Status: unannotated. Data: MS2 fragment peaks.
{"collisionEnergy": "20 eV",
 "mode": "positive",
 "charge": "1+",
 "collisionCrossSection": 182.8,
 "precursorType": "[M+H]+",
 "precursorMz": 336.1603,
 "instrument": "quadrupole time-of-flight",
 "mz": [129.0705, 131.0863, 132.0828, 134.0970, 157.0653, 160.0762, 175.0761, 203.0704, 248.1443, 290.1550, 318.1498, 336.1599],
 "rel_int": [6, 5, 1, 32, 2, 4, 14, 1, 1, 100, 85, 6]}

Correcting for [M+H]+, the parent compound comes out at 336.1603 - 1.0073 = 335.1530 Da.
Formula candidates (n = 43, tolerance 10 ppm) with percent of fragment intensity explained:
C8H20F3N7O4 +0.4 ppm, 97%
C12H23FN5O3P +2.3 ppm, 98%
C21H21NO3 +2.6 ppm, 99%
Fragments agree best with C21H21NO3, which has 12 rings plus double bonds and a +2.6 ppm error.
Which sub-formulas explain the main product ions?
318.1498 C21H20NO2+, loss of water (H2O)
290.1550 C20H20NO+, loss of formic acid (or H2O + CO) (CH2O2)
175.0761 C11H11O2+, loss of C10H11NO
160.0762 C10H10NO+, loss of C11H12O2
134.0970 C9H12N+, loss of C12H10O3
131.0863 C10H11+, loss of C11H11NO3
129.0705 C10H9+, loss of C11H13NO3
These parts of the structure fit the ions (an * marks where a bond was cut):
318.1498 *C(=O)C1(CC(=O)Nc2ccc3c(c2)CCC3)Cc2ccccc2C1
290.1550 *C1(CC(=O)Nc2ccc3c(c2)CCC3)Cc2ccccc2C1
175.0761 *CC1(C(=O)O)Cc2ccccc2C1
160.0762 *C(=O)Nc1ccc2c(c1)CCC2
Assigned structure O=C(CC1(C(=O)O)Cc2ccccc2C1)Nc1ccc2c(c1)CCC2; molecular formula C21H21NO3.
